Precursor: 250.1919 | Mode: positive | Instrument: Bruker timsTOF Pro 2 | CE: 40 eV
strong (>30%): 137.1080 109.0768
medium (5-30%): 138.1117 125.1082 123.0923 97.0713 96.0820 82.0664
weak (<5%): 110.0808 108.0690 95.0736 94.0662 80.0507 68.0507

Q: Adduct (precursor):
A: [M+H]+
Q: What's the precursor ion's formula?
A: C14H24N3O+
Q: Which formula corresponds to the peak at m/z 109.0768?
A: C6H9N2+
Q: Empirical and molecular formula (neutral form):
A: C14H23N3O
Q: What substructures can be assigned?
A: amide, pyrazole
Q: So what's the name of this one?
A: (1S)-N-[(1-ethyl-3,5-dimethyl-1H-pyrazol-4-yl)methyl]-2,2-dimethylcyclopropane-1-carboxamide
Q: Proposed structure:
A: CCn1nc(C)c(CNC(=O)C2CC2(C)C)c1C
